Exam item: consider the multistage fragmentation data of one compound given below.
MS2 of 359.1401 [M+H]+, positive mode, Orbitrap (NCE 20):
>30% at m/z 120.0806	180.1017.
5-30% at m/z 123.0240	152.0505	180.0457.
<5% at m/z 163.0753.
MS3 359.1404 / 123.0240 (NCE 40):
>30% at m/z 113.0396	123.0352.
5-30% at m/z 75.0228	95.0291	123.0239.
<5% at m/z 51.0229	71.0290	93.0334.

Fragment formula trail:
C19H20FN2O4+, minus C12H16N2O3 gives C7H4FO+
Question: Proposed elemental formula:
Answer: C19H19FN2O4
Question: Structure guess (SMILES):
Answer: COC(=O)C(Cc1ccccc1)NC(=O)CNC(=O)c1ccc(F)cc1
